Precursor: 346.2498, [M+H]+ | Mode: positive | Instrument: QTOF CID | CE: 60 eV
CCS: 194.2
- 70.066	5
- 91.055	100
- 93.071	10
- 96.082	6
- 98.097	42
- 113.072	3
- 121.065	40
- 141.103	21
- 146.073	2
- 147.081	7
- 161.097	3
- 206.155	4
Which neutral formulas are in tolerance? C20H31N3O2 (+2.6 ppm), C13H28FN9O (+7.1 ppm), C15H29F2N7 (-7.9 ppm); 14 CHNOPSFCl formulas within 10 ppm. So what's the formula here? C20H31N3O2. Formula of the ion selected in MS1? C20H32N3O2+. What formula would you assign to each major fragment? 121.065 C8H9O+, 98.097 C6H12N+, 91.055 C7H7+. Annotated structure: C1CC(Cc2ccccc2OC)CCN1C(=O)NC1CCN(C)CC1.
